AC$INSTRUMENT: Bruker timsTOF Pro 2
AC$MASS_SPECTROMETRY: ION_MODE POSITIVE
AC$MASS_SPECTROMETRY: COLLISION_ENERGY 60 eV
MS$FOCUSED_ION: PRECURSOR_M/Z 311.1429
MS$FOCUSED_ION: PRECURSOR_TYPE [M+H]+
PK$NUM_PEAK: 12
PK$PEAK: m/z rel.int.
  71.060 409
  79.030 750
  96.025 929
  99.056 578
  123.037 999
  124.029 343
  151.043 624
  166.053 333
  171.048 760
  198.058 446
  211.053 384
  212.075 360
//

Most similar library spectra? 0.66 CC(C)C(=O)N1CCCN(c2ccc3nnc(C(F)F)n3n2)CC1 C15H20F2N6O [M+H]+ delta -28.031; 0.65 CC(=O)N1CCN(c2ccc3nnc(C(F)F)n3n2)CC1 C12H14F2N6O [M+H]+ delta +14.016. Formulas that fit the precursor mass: C13H16F2N6O (+0.8 ppm), C15H22N2O3S (+1.6 ppm), C13H24F2N2S2 (+2.3 ppm); 37 CHNOPSFCl formulas within 10 ppm. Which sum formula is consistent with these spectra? C13H16F2N6O. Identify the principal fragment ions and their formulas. 212.075 C8H8F2N5+; 171.048 C6H5F2N4+; 99.056 C4H7N2O+; 79.030 C4H3N2+; 71.060 C3H7N2+. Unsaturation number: 8. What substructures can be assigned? lactam; piperazine. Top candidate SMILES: N1CCN(c2ccc3nnc(C(F)F)n3n2)C(CCC)C1=O.
